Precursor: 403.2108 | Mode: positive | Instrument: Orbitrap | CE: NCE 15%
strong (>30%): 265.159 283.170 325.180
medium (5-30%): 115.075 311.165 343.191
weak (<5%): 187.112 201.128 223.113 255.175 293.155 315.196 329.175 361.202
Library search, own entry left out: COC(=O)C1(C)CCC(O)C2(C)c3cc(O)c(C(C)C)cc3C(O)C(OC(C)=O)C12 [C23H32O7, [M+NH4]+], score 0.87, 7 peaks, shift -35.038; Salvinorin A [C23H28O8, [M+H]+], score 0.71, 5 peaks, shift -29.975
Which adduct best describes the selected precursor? [M+H-H2O]+
MONOISOTOPIC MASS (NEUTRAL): 420.2148
Write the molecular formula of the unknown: C23H32O7
Major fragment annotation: 343.191 C21H27O4+; 325.180 C21H25O3+; 315.196 C20H27O3+; 311.165 C20H23O3+; 283.170 C19H23O2+; 265.159 C19H21O+; 115.075 C6H11O2+
Identify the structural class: Diterpenoids
Which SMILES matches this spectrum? C1(O)c2cc(C(C)C)cc(O)c2C2(C)C(O)CCC(C)(C(=O)OC)C2C1OC(C)=O
Identify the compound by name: Methyl 6-(acetyloxy)-1,7,11-trihydroxyabieta-8(14),9(11),12-trien-18-oate
